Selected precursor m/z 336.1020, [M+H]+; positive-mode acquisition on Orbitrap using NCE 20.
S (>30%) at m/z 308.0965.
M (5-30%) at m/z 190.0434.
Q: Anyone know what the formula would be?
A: C16H13N7S
Q: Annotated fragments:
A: 190.0434 C9H8N3S+
Q: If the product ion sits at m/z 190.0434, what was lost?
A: C7H6N4
Q: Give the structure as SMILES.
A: c1ccnc(Nc2nc(-c3cccc(-n4cnnn4)c3)cs2)c1C
